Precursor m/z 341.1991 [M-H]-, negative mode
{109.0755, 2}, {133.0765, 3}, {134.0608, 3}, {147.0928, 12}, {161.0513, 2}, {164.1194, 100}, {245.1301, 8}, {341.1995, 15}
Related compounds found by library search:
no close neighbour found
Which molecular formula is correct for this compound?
C19H26N4O2
Which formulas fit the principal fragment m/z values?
245.1301 C14H17N2O2-; 164.1194 C9H14N3-; 147.0928 C9H11N2-
Detected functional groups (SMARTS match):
methoxy; urea; benzene ring; pyrrolidine; pyrazole
Give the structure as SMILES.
COc1ccc(CNC(=O)N2CCCC2c2c(C)n[nH]c2C)cc1C
MS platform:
Bruker timsTOF Pro 2
Collision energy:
20/40/60 eV combined
CCS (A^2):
182.9
